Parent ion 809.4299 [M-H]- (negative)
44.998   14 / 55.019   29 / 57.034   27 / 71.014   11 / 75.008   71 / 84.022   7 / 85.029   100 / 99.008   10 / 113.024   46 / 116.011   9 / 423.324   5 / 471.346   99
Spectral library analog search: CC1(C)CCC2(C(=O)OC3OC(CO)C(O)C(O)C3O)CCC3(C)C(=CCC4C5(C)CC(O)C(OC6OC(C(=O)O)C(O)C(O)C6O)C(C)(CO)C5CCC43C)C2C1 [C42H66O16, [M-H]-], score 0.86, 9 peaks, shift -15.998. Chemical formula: C42H66O15. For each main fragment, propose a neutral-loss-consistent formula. 471.346 C30H47O4-, 113.024 C5H5O3-, 85.029 C4H5O2-, 75.008 C2H3O3-, 55.019 C3H3O-. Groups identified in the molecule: carboxylic acid; ester; alcohol; glycoside. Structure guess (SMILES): C1C(O)C(OC2OC(C(=O)O)C(O)C(O)C2O)C(C)(C)C2CCC3(C)C(CC=C4C5CC(C)(C)CCC5(C(=O)OC5OC(CO)C(O)C(O)C5O)CCC43C)C12C. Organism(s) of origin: Galium rivale. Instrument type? Orbitrap ID-X, MSn scans merged into one pseudo-MS2. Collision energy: merged NCE 20/40/45/60.
